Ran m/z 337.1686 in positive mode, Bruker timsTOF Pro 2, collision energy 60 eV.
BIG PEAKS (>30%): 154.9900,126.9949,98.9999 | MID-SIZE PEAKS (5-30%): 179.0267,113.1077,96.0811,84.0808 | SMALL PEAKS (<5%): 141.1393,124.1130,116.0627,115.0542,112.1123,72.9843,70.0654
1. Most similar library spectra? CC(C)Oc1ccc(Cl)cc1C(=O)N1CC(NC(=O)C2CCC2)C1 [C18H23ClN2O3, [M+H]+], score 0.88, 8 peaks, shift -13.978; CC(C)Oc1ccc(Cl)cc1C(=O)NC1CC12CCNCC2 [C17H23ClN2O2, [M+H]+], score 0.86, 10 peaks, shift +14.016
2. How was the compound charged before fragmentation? [M+H]+
3. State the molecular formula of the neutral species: C18H25ClN2O2
4. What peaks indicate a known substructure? 70.0654 = pyrrolinium (proline/pyrrolidine immonium)
5. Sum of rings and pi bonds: 7
6. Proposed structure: C1C(N2CCCC2)CCN1C(=O)c1cc(Cl)ccc1OC(C)C
